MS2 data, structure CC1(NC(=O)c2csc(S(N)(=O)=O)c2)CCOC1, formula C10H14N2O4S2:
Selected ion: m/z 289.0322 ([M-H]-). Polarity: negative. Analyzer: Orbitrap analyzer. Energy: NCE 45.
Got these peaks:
- 56.9799 2
- 61.9700 3 (NOS-)
- 77.9650 31 (NO2S-)
- 79.9806 23 (H2NO2S-)
- 80.9799 100 (C4HS-)
- 82.9955 4 (C4H3S-)
- 98.0065 3 (C4H4NS-)
- 98.9904 3
- 161.9681 2 (C4H4NO2S2-)
